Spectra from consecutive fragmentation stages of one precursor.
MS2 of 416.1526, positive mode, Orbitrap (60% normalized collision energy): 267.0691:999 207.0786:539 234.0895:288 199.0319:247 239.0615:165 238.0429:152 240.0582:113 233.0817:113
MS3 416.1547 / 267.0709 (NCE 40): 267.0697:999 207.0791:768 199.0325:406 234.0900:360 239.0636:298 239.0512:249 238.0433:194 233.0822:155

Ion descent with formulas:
C23H22N5OS+, minus C9H11NO gives C14H11N4S+
{"adduct": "[M+H]+", "formula": "C23H21N5OS", "smiles": "Cc1ccc(NC(=O)CSc2ccc(-c3ccc(-n4cccn4)cc3)nn2)c(C)c1"}
